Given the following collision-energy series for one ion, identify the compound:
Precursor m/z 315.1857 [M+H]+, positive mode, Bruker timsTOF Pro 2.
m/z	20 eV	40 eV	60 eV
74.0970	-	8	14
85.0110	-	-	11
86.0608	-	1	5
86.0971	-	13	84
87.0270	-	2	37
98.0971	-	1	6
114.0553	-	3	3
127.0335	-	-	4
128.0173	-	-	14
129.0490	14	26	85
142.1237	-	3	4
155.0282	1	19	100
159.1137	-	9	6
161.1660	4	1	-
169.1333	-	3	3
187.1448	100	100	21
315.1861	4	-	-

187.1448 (C9H19N2O2+) is most intense at low collision energy but is overtaken by 155.0282 (C6H7N2OS+) at high collision energy.
Composition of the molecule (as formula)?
C14H26N4O2S
Compound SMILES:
CCN(CC)CCC(CO)NC(=O)Nc1nc(C)c(C)s1
